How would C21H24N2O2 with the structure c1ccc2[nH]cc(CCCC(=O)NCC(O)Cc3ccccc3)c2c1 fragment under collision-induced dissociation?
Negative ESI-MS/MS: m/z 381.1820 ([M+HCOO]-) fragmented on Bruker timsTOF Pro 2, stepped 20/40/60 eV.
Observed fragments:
[91.0556 : 2, 116.0503 : 3, 142.0689 : 3, 156.0787 : 6, 156.0826 : 3, 184.0759 : 3, 215.1182 : 8, 225.1035 : 25, 243.1146 : 71, 244.1224 : 5, 317.1651 : 16, 335.1774 : 100, 336.1751 : 5]
CCS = 195.5
